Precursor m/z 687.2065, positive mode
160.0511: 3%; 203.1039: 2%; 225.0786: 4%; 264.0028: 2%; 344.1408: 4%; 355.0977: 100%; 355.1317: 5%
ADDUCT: [2M+Na]+
FORMULA: C16H14F2N4O2
FRAGMENTS: 355.0977 C16H14F2N4NaO2+
SMILES: Cc1nn2cccnc2c1C(=O)NCCOc1ccc(F)c(F)c1
INSTRUMENT: Bruker timsTOF Pro 2
COLLISION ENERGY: 60 eV
CCS: 244.0
